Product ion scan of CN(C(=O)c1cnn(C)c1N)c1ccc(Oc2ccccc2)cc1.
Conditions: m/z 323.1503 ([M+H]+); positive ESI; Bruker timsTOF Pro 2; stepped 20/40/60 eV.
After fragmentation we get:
104.050 2
105.058 3
108.045 2
124.051 34
185.084 10
198.092 36
200.108 3
211.063 2
226.087 6
323.151 100
CCS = 183.2
